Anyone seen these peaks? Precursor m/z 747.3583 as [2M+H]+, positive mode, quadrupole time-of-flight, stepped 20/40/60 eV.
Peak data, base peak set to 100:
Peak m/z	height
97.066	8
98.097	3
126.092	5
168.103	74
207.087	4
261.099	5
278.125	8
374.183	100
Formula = C18H23N5O4
Rdbe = 10
Smiles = C1(C(=O)NCCC(=O)Nc2cnc3c(c2)c(=O)n(C)c(=O)n3C)CCCC1
